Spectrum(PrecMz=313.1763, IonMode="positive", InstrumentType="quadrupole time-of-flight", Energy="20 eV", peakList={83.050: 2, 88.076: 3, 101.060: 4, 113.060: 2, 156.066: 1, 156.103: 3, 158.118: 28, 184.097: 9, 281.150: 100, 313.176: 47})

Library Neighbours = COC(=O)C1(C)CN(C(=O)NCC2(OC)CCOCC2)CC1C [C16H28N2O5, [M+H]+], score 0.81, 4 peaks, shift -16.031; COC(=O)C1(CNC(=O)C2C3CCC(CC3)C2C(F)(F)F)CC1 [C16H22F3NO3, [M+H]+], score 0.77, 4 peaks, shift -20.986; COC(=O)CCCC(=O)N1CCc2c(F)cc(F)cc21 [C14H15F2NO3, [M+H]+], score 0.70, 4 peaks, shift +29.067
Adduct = [M+H]+
Neutral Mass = 312.1685
Formula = C15H24N2O5
Fragments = 281.150 C14H21N2O4+, 184.097 C9H14NO3+, 158.118 C8H16NO2+, 101.060 C5H9O2+, 88.076 C4H10NO+
Neutral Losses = CH4O (methanol) to 281.150
Smiles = C1N(C(=O)NCC2(C(=O)OC)CC2)CC(C)OC12CCOC2
Name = methyl 1-[({7-methyl-2,6-dioxa-9-azaspiro[4.5]decane-9-carbonyl}amino)methyl]cyclopropane-1-carboxylate
